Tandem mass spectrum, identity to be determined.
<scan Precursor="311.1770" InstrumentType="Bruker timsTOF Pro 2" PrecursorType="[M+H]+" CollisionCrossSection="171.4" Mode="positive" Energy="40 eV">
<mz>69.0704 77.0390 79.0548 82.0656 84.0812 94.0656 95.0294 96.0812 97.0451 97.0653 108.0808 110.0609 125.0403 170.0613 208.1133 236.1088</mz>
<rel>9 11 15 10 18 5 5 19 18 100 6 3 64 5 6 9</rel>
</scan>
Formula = C16H23FN2O3
Smiles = CN(C)C1(CNC(=O)COc2ccccc2F)CCOCC1
